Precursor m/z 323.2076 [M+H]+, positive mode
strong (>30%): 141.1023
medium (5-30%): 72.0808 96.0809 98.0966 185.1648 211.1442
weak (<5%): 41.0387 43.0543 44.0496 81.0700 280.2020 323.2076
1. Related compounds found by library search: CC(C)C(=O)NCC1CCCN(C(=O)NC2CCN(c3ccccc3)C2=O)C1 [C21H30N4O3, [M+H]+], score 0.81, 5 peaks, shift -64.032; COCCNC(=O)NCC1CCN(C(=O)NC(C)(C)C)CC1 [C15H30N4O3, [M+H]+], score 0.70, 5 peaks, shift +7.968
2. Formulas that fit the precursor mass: C16H26N4O3 (-0.5 ppm), C16H34O2S2 (+0.9 ppm), C15H30O7 (+3.6 ppm); 10 CHNOPSFCl formulas within 5 ppm
3. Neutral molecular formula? C16H26N4O3
4. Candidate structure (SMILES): o1nc(C)c(NC(=O)N2CCCC(CNC(=O)C(C)C)C2)c1C
5. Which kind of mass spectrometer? Orbitrap ID-X
6. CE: NCE 20/30/60 merged
